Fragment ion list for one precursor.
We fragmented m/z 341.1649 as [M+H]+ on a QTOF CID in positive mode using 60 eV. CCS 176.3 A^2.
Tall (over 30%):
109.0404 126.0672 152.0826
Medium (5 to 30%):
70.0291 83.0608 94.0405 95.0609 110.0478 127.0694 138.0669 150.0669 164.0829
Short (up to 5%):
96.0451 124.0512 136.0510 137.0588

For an [M+H]+ ion, the uncharged species has mass 341.1649 - 1.0073 = 340.1576 Da.
Taking C15H24N4O3S from the 47 candidates at 10 ppm (+2.1 ppm error, RDBE 6).
Reading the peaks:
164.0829 C8H10N3O+, loss of C7H15NO2S
152.0826 C7H10N3O+, loss of C8H15NO2S
138.0669 C6H8N3O+, loss of C9H17NO2S
126.0672 C5H8N3O+, loss of C10H17NO2S
110.0478 C5H6N2O+, loss of C10H19N2O2S
109.0404 C5H5N2O+, loss of C10H20N2O2S
94.0405 C4H4N3+, loss of C11H21NO3S
The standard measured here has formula C15H24N4O3S and structure COc1ccnc(N2CCN(S(=O)(=O)CC3CCCC3)CC2)n1.
